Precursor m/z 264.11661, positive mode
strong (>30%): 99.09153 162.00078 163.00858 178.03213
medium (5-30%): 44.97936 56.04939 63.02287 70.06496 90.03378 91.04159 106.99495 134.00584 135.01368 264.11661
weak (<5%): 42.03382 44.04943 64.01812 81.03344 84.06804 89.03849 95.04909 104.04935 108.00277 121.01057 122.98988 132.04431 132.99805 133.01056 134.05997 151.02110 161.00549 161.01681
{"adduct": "[M+H]+", "candidate_formulas": "C13H17N3OS (+0.4 ppm), C12H19ClFNO2 (+1.9 ppm), C10H18FN3O2S (-4.0 ppm), C10H15F2N3O3 (+4.5 ppm), C8H12F3N7 (-4.9 ppm); 7 CHNOPSFCl formulas within 5 ppm", "formula": "C13H17N3OS", "smiles": "COc1ccc2nc(CN3CCNCC3)sc2c1", "instrument": "Orbitrap ID-X, MSn scans merged into one pseudo-MS2", "collision_energy": "NCE 20/30/40/60 merged"}
